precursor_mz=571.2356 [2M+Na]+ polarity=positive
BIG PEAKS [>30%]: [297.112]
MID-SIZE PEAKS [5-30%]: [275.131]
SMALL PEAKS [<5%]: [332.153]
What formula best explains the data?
C14H15FN4O
Write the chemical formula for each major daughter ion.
297.112 C14H15FN4NaO+
Instrument:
Bruker timsTOF Pro 2
Collision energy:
stepped 20/40/60 eV
CCS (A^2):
227.0
